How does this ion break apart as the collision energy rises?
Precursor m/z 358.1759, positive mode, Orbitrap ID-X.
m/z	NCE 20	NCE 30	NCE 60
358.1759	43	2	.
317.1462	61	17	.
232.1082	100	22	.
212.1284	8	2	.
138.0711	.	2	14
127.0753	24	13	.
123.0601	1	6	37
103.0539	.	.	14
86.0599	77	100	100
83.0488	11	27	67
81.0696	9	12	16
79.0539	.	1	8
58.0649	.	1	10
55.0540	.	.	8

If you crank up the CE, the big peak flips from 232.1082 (C12H14N3O2+) to 86.0599 (C4H8NO+).
Adduct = [M+H]+
Formula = C19H23N3O4
Smiles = O=C(CCC1CCOC1)N1CCOCC1c1noc(-c2ccccc2)n1
